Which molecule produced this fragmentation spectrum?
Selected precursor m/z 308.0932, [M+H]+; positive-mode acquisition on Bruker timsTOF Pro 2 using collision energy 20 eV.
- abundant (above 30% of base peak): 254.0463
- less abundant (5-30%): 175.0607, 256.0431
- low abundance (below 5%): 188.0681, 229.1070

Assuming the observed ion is [M+H]+, M is 308.0932 - 1.0073 = 307.0859 Da.
Of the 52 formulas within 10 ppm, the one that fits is C13H16F3NO2S (+1.8 ppm, RDBE 5).
What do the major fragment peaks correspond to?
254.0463 C9H11F3NO2S+, loss of C4H6
229.1070 C12H14F3N+, loss of CH3O2S
We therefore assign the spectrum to CN(CC1CC1)c1ccc(S(C)(=O)=O)cc1C(F)(F)F, a compound of formula C13H16F3NO2S.
